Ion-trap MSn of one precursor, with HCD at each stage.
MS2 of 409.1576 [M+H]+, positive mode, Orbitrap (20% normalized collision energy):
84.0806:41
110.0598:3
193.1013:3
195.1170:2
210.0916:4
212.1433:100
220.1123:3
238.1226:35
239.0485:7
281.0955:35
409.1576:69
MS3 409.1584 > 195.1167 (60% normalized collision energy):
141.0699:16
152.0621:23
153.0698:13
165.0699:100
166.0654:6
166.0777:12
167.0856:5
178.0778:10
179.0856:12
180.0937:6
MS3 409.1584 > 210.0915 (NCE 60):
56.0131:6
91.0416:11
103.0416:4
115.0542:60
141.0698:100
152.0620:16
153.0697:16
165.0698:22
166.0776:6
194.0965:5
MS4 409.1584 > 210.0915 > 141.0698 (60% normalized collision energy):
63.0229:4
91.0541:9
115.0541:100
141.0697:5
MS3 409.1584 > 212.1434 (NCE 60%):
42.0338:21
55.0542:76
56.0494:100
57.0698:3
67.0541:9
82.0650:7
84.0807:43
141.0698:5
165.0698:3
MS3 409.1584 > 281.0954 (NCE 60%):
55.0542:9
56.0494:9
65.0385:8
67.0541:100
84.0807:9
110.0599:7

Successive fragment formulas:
C23H25N2O3S+ -(C8H10N2O3S)-> C15H15+
C23H25N2O3S+ -(C9H13NO2S)-> C14H12NO+ -(C3H3NO)-> C11H9+
C23H25N2O3S+ -(C8H7NO3S)-> C15H18N+
C23H25N2O3S+ -(C10H8)-> C13H17N2O3S+
Q: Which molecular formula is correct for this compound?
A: C23H24N2O3S
Q: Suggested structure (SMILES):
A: CS(=O)(=O)c1cccc(NC(=O)N2CCC(c3cccc4ccccc34)CC2)c1
